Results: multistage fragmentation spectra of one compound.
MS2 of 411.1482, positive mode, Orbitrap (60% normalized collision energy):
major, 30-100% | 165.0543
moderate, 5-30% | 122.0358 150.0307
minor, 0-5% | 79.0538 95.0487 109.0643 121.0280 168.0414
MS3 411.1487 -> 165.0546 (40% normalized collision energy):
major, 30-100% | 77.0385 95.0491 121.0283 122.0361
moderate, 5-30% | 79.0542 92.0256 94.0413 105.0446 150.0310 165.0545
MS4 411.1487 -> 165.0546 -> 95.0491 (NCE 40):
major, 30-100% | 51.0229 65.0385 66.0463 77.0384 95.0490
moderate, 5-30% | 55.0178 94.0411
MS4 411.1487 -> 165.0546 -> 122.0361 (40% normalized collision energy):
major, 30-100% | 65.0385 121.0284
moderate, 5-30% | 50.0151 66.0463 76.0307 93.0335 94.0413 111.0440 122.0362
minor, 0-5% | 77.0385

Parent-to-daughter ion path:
C21H23N4O3S+ -(C12H14N4S)-> C9H9O3+ -(C3H2O2)-> C6H7O+
C21H23N4O3S+ -(C12H14N4S)-> C9H9O3+ -(C2H3O)-> C7H6O2+
{"adduct": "[M+H]+", "formula": "C21H22N4O3S", "smiles": "COc1cccc(C(=O)N2CCN(c3ccc(-c4cccs4)nn3)CC2)c1OC"}
